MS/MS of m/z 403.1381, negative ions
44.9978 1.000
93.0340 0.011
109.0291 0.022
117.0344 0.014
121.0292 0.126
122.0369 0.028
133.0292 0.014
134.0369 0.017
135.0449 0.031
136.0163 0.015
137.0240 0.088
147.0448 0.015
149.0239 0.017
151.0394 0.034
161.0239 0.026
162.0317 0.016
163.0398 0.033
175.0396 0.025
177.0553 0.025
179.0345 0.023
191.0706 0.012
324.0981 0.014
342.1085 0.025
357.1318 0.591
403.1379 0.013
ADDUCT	[M+HCOO]-
NEUTRAL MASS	358.1416
CANDIDATE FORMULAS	C14H31O4PS2 (-0.7 ppm), C15H31ClO3S2 (-1.2 ppm), C13H25ClF2N4OS (-1.9 ppm), C18H24F2O3S (-4.3 ppm), C20H22O6 (-4.9 ppm); 40 CHNOPSFCl formulas within 5 ppm
FORMULA	C20H22O6
CLASS	Lignans, neolignans and related compounds / Furanoid lignans
SMILES	COc1ccc(C2OCC3C(c4ccc(OC)c(O)c4)OCC23)cc1O
NAME	Clemaphenol A
INSTRUMENT	Orbitrap ID-X
COLLISION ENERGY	merged NCE 15/20/60
